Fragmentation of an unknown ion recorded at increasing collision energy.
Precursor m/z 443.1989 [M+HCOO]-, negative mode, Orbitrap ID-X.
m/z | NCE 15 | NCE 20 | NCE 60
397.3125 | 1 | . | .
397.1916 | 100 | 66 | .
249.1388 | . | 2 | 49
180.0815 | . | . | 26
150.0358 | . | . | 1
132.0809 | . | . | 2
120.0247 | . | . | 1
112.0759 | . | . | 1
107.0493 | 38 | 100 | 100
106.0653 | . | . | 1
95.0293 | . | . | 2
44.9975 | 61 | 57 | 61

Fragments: 397.1916 C23H26FN2O3-
Formula: C23H27FN2O3
Smiles: Cc1cccc(OCC(=O)N2CCCC(C)(C(=O)NCc3cccc(F)c3)C2)c1
Name: N-[(3-FLUOROPHENYL)METHYL]-3-METHYL-1-[2-(3-METHYLPHENOXY)ACETYL]PIPERIDINE-3-CARBOXAMIDE
